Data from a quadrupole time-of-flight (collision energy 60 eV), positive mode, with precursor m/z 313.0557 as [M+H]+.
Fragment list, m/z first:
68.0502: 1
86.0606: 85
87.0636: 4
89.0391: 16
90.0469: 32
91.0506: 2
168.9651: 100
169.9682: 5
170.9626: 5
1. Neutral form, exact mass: 312.0473
2. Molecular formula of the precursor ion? C13H18BrN2O2+
3. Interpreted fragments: 168.9651 C7H6Br+, 90.0469 C7H6+, 86.0606 C4H8NO+
4. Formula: C13H17BrN2O2
5. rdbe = 6
6. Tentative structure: CN(Cc1ccccc1Br)C(=O)C1COCCN1
7. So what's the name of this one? N-[(2-bromophenyl)methyl]-N-methylmorpholine-3-carboxamide
